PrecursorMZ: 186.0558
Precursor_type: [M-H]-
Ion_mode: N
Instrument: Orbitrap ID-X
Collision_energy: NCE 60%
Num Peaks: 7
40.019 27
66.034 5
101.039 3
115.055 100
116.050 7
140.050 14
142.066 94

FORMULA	C11H9NO2
SMILES	O=C(O)c1ccc(-c2ccccc2)[nH]1
NAME	5-Phenyl-1H-pyrrole-2-carboxylic acid
